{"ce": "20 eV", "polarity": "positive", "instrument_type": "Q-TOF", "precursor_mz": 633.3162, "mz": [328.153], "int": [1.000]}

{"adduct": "[2M+Na]+", "formula": "C17H23NO4", "fragments": "328.153 C17H23NNaO4+"}
